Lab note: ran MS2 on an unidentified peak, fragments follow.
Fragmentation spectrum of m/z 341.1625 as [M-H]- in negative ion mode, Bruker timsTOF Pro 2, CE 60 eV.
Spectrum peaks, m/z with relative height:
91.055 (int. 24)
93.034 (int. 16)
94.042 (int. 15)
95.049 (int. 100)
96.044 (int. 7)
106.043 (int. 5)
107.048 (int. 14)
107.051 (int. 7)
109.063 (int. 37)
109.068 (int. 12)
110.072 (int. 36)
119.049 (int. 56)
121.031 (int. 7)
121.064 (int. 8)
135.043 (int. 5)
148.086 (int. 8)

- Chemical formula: C18H22N4O3
- Proposed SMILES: CCc1nnc2n1CC(NC(=O)CCc1ccc3c(c1)OCO3)CC2
